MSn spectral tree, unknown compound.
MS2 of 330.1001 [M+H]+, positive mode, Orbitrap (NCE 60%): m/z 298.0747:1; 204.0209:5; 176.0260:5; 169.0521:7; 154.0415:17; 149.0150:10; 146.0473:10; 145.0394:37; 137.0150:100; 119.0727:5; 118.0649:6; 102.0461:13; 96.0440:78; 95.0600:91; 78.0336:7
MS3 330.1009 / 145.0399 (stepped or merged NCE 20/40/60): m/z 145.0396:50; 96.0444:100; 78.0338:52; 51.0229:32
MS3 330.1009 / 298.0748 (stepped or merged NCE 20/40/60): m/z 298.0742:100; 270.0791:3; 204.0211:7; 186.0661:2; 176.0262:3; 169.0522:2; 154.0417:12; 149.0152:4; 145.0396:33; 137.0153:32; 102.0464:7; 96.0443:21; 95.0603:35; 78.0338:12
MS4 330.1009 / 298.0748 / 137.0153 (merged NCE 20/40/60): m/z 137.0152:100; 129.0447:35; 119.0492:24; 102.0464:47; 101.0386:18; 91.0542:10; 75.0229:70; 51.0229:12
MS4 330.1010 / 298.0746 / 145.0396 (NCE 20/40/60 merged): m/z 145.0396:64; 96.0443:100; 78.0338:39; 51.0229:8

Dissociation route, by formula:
C17H17ClN3O2+, minus C9H12ClNO gives C8H5N2O+
C17H17ClN3O2+, minus CH4O gives C16H13ClN3O+, minus C8H7N3O gives C8H6Cl+
C17H17ClN3O2+, minus CH4O gives C16H13ClN3O+, minus C8H8ClN gives C8H5N2O+
Question: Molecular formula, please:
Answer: C17H16ClN3O2
Question: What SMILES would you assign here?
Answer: COC(CNc1cc(=O)n2ccccc2n1)c1ccccc1Cl
Question: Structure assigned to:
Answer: 2-{[2-(2-chlorophenyl)-2-methoxyethyl]amino}-4H-pyrido[1,2-a]pyrimidin-4-one
